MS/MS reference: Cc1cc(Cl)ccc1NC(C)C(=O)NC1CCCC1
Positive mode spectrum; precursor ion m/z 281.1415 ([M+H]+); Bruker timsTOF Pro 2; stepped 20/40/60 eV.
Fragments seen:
**big peaks** 168.058 [C9H11ClN+],118.066 [C8H8N+]
**mid-size peaks** 132.081 [C9H10N+],133.089 [C9H11N+],86.096 [C5H12N+],141.034 [C10H5O+],106.066 [C7H8N+]
**small peaks** 281.141 [C15H22ClN2O+],91.054 [C7H7+],117.058 [C8H7N+],125.016 [C7H6Cl+],89.039 [C7H5+],140.027 [C7H7ClN+],153.034,152.027 [C8H7ClN+]
